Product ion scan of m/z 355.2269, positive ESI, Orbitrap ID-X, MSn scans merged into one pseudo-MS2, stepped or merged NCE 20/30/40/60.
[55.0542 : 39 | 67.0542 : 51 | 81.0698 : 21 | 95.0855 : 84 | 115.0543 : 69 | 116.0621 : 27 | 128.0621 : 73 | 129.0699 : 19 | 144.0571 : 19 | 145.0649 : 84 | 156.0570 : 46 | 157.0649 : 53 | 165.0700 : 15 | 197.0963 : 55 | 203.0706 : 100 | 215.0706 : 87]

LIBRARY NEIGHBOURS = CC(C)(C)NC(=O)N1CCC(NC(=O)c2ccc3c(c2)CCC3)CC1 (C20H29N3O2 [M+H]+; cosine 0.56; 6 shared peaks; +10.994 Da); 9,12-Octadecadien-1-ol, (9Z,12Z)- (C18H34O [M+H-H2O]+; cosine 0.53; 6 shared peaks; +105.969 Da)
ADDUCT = [M+H-2H2O]+
FORMULA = C23H34O5
PRECURSOR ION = C23H31O3+
SMILES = CCCCCC(O)CCC1C(O)CC2Cc3c(cccc3OCC(=O)O)CC21
NAME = Treprostinil
